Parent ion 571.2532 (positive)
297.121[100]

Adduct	[2M+Na]+
Neutral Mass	274.1317
Formula	C15H18N2O3
Instrument	Bruker timsTOF Pro 2
Collision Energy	20 eV
Ccs	242.2
